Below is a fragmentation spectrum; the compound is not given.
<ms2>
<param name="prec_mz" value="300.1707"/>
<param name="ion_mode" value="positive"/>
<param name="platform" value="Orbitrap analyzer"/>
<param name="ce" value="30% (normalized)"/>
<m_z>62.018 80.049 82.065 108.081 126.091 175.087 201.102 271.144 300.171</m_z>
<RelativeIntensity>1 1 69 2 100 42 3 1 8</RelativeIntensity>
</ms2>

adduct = [M+H]+
neutral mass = 299.1634
precursor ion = C17H22N3O2+
fragments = 175.087 C10H11N2O+, 126.091 C7H12NO+, 82.065 C5H8N+
formula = C17H21N3O2
rdbe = 9
groups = amide; secondary amine; benzene ring; pyrrolidine
smiles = Cc1ncc(-c2ccc(NC(=O)CCC3CCNC3)cc2)o1
